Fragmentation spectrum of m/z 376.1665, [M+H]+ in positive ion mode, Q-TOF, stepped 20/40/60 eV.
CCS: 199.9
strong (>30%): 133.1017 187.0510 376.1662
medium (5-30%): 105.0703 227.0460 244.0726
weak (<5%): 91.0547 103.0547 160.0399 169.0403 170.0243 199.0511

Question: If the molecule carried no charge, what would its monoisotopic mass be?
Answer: 375.1583
Question: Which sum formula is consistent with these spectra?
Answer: C22H21N3O3
Question: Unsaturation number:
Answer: 14
Question: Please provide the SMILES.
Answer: CCc1ccc(C(C)NC(=O)Cn2cnc3c(oc4ccccc43)c2=O)cc1
